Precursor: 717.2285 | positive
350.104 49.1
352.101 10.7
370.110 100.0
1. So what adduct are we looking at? [2M+Na]+
2. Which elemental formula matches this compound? C18H19ClFN3O
3. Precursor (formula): C36H38Cl2F2N6NaO2+
4. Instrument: Bruker timsTOF Pro 2
5. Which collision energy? 20/40/60 eV combined
6. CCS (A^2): 267.8
